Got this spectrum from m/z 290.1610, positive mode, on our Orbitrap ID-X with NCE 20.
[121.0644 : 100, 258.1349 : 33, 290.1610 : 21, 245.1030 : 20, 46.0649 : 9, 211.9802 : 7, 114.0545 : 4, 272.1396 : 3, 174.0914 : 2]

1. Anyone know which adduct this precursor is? [M+H]+
2. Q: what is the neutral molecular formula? C14H19N5O2
3. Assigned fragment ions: 258.1349 C13H16N5O+, 245.1030 C12H13N4O2+, 121.0644 C8H9O+, 46.0649 C2H8N+
4. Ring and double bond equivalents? 8
5. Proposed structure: COc1ccccc1Cn1cc(CNC(=O)N(C)C)nn1
